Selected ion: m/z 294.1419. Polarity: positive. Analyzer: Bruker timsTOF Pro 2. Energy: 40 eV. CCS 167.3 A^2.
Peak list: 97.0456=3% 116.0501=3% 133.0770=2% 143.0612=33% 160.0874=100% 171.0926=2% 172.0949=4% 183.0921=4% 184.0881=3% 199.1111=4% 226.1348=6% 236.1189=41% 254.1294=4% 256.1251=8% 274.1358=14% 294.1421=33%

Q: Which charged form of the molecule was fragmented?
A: [M+H]+
Q: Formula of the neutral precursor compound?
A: C15H17F2N3O
Q: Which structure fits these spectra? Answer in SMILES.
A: Cc1ccc2ncnc(NC3CCCC(F)(F)C3O)c2c1
